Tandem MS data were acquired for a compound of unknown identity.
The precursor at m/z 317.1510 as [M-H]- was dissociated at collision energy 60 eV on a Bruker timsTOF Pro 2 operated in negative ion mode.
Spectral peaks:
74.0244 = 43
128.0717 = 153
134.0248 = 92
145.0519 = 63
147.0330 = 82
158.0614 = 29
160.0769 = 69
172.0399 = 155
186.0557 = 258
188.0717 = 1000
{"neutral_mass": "318.1580", "precursor_ion": "C17H21N2O4-", "fragments": "188.0717 C11H10NO2-, 186.0557 C11H8NO2-, 172.0399 C10H6NO2-", "formula": "C17H22N2O4", "rdbe": "8", "groups": "amide, benzene ring", "name": "2-(cyclopropylmethoxy)-N-[2-methyl-1-(2-oxo-2,3-dihydro-1,3-benzoxazol-6-yl)propyl]acetamide", "smiles": "[nH]1c(=O)oc2cc(C(NC(=O)COCC3CC3)C(C)C)ccc12"}
